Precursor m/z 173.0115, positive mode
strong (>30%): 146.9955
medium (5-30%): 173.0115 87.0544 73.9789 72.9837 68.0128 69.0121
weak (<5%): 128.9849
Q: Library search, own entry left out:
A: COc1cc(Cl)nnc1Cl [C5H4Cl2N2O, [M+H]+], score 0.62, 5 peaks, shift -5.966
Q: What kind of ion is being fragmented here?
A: [M+H]+
Q: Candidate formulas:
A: C6H5ClN2O2 (+1.6 ppm), C5H5N2O3P (+2.6 ppm)
Q: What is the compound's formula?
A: C6H5ClN2O2
Q: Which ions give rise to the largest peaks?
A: 146.9955 C4H4ClN2O2+
Q: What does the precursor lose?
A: C2H2 (acetylene) to 146.9955
Q: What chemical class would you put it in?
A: Organic oxygen compounds > Organooxygen compounds > Ethers
Q: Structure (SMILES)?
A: Clc1cc2c(nn1)OCCO2
Q: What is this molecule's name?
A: 3-Chloro-6,7-dihydro-[1,4]dioxino[2,3-c]pyridazine
Q: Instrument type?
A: Orbitrap ID-X
Q: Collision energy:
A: NCE 45%
